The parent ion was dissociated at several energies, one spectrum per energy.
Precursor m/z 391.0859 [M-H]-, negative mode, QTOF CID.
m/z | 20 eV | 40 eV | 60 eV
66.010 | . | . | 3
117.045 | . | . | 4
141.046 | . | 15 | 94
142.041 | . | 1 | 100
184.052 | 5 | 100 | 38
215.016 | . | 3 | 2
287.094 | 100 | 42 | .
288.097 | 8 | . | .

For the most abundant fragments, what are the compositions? 287.094 C17H11N4O-. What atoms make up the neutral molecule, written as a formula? C20H16N4O3S. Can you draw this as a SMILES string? CC(SCc1nc2ccccc2c2nc(=O)c(-c3ccccc3)nn12)C(=O)O.
